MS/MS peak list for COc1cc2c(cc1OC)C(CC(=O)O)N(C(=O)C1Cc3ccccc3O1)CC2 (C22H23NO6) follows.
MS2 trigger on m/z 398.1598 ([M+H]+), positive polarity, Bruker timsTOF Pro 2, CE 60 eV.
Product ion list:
192.1024[355] = C11H14NO2+
177.0789[230] = C10H11NO2+
176.0713[376] = C10H10NO2+
174.0678[295] = C11H10O2+
159.0443[158] = C10H7O2+
158.0731[367] = C11H10O+
148.0763[189] = C9H10NO+
145.0652[224] = C10H9O+
128.0624[212] = C10H8+
119.0493[295] = C8H7O+
91.0549[999] = C7H7+
